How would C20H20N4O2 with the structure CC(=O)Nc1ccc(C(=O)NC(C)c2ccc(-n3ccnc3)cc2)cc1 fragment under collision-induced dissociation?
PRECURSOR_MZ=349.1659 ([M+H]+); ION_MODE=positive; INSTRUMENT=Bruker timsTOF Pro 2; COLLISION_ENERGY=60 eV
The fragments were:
# over 30%
171.0924 [C11H11N2+]	172.0878 [C10H10N3+]
# 5 to 30%
91.0551 [C7H7+]	117.0704	118.0663 [C8H8N+]	120.0453 [C7H6NO+]	130.0658 [C9H8N+]	143.0731	144.0691 [C9H8N2+]	144.0812	145.0765 [C9H9N2+]	156.0690 [C10H8N2+]
# up to 5%
104.0503 [C7H6N+]	115.0547	117.0575 [C8H7N+]	186.1032 [C11H12N3+]
